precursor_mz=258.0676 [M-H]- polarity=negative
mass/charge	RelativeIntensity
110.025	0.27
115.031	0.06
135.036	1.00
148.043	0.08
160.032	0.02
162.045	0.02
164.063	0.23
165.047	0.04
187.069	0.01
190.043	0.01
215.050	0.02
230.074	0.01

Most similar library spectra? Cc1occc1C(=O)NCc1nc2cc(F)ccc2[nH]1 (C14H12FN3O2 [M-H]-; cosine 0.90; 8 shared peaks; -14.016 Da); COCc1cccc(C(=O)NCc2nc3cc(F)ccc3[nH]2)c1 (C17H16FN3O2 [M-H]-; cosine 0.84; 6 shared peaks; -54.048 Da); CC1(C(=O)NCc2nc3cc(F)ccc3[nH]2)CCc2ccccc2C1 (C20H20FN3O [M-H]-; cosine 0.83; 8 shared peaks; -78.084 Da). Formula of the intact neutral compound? C13H10FN3O2. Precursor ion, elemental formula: C13H9FN3O2-. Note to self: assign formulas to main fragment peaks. 164.063 C8H7FN3-, 148.043 C8H5FN2-, 135.036 C7H4FN2-, 115.031 C7H3N2-, 110.025 C5H4NO2-. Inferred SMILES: O=C(NCc1nc2cc(F)ccc2[nH]1)c1ccoc1. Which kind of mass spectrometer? Bruker timsTOF Pro 2. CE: 40 eV. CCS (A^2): 166.3.
